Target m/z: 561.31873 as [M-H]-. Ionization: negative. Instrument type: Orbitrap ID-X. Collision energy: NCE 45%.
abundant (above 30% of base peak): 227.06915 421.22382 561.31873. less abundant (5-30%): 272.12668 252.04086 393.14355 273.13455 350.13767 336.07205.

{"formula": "C31H42N6O4", "fragments": "421.22382 C24H29N4O3-; 393.14355 C20H19N5O4-; 252.04086 C13H6N3O3-", "groups": "amide; tertiary amine; urea; benzene ring; pyridine; piperidine", "smiles": "CCN1C(C)(C)CC(Oc2ccc(C(=O)Nc3ccc(NC(=O)Nc4cc(C(C)(C)C)on4)cc3)nc2)CC1(C)C"}
